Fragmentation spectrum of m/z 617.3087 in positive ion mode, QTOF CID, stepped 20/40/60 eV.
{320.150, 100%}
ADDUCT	[2M+Na]+
FORMULA	C16H19N5O
